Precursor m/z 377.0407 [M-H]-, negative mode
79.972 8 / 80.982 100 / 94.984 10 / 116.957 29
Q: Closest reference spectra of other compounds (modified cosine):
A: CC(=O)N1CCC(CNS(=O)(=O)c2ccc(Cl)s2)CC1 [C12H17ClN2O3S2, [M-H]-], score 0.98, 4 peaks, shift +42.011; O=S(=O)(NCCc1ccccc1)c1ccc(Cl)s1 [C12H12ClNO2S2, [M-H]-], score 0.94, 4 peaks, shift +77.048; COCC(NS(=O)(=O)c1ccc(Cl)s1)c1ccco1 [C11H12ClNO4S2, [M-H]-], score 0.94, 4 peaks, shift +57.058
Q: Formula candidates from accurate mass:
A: C14H19ClN2O4S2 (+1.3 ppm), C14H13ClF6O3 (+5.9 ppm), C20H8F2N2O4 (+7.3 ppm), C16H15Cl2F3N2O (-8.9 ppm), C19H19ClO2S2 (-9.3 ppm); 195 CHNOPSFCl formulas within 10 ppm
Q: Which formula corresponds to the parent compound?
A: C14H19ClN2O4S2
Q: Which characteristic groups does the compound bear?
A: carboxylic acid, tertiary amine, sulfonamide, thiophene, aryl chloride
Q: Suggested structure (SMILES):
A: OC(=O)C(C1CC1)N1CCCN(S(=O)(=O)c2ccc(Cl)s2)CC1
Q: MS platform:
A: Bruker timsTOF Pro 2
Q: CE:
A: 60 eV
Q: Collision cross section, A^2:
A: 179.4
